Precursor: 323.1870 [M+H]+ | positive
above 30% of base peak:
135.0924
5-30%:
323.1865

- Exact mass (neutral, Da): 322.1794
- What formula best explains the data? C19H22N4O
- Write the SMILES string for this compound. Cn1ncc2c1CCCC2NC(=O)CCc1c[nH]c2ccccc12
- Assigned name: 3-(1H-indol-3-yl)-N-(1-methyl-4,5,6,7-tetrahydro-1H-indazol-4-yl)propanamide
- Instrument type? Bruker timsTOF Pro 2
- Energy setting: 20 eV
- Collision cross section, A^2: 167.9
